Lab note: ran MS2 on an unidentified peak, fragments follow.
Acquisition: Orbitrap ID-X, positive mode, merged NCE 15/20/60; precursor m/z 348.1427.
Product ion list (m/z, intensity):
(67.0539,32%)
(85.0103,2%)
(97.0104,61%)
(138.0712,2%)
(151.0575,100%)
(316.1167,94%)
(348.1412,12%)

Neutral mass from [M+H]+: 348.1427 - 1.0073 = 347.1354 Da.
Mass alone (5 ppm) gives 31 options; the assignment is C19H22FNO2S, error -0.3 ppm, RDBE 9.
With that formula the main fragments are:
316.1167 C18H19FNOS+, loss of methanol (CH4O)
151.0575 C9H11S+, loss of C10H12FNO2
97.0104 C5H5S+, loss of C14H18FNO2
67.0539 C5H7+, loss of C14H16FNO2S
Pretty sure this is COC(CNC(=O)C1(c2cccs2)CCCC1)c1cccc(F)c1 - formula checks out as C19H22FNO2S.
